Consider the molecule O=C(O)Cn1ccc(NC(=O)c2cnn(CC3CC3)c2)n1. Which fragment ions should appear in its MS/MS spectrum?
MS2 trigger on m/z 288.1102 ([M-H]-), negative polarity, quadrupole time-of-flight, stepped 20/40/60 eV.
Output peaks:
peak_mz	Relative intensity
164.083	1.00
190.073	0.55
244.121	0.48
288.110	0.21
121.077	0.18
CCS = 164.1
